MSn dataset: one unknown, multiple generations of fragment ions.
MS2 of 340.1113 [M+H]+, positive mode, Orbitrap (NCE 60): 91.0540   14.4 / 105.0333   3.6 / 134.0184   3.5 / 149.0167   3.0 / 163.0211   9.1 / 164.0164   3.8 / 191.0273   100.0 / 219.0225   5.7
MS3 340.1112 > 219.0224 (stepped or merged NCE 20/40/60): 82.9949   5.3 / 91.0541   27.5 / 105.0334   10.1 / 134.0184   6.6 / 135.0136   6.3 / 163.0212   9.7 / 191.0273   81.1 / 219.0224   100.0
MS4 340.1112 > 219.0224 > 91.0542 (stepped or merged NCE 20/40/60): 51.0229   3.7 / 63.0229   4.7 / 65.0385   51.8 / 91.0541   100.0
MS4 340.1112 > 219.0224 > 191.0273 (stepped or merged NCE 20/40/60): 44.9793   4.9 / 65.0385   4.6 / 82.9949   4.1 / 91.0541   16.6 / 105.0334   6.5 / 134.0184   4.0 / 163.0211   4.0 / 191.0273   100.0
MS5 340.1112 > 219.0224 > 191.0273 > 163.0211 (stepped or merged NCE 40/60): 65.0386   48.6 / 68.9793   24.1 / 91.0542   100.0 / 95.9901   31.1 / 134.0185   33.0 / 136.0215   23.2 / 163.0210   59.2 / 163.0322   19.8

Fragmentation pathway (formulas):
C18H18N3O2S+ -(C8H11N)-> C10H7N2O2S+ -(C3N2O2S)-> C7H7+
C18H18N3O2S+ -(C8H11N)-> C10H7N2O2S+ -(CO)-> C9H7N2OS+ -(N2)-> C9H7OS+
1. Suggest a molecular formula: C18H17N3O2S
2. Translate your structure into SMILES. Cc1cc(C)cc(NC(=O)CSc2ccc(-c3ccco3)nn2)c1
